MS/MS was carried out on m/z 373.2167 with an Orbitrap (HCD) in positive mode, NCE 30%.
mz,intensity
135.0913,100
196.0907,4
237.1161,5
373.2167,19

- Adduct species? [M+H]+
- Empirical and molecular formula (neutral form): C19H28N6S
- Formula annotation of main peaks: 237.1161 C11H17N4S+; 196.0907 C9H14N3S+; 135.0913 C8H11N2+
- Elucidated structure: CSc1nc(C)c(C)c(N2CCN(Cc3c4c(nn3C)CCC4)CC2)n1
